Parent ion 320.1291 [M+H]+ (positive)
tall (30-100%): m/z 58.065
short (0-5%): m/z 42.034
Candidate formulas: C15H20F3NOS (+0.2 ppm), C8H20F2N5O4P (-0.9 ppm), C12H18F5NO3 (+3.6 ppm), C14H19F2NO5 (-4.1 ppm), C11H22N5O2PS (-4.3 ppm); 24 CHNOPSFCl formulas within 5 ppm. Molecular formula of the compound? C15H20F3NOS. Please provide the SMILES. CN(C)CC1CSCCC1(O)c1ccc(C(F)(F)F)cc1. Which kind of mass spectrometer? Orbitrap ID-X. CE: NCE 60.
